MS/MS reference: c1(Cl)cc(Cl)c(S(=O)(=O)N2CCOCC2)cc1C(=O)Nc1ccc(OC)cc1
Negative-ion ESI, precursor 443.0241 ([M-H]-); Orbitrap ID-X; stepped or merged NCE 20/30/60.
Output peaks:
- Minor, 0-5%: 144.961 337.966
- Moderate, 5-30%: 64.970 160.956 208.923 443.024
- Major, 30-100%: 293.976
